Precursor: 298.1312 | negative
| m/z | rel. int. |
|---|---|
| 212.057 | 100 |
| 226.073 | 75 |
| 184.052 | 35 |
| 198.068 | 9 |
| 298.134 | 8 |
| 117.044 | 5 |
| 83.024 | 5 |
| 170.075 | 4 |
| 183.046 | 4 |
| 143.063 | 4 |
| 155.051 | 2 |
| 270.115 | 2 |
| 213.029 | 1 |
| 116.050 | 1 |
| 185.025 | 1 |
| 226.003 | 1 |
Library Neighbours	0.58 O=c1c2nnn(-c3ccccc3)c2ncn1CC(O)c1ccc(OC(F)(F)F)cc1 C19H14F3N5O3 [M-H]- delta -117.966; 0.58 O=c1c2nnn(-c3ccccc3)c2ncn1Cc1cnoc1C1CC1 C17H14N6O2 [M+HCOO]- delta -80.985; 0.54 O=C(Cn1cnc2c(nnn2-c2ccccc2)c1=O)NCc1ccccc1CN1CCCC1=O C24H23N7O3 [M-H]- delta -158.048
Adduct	[M-H]-
Neutral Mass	299.1382
Formula	C15H17N5O2
Fragments	226.073 C11H8N5O-, 212.057 C10H6N5O-
Smiles	CC(C)C(O)Cn1cnc2c(nnn2-c2ccccc2)c1=O
Instrument	Bruker timsTOF Pro 2
Collision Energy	20 eV
Ccs	185.7
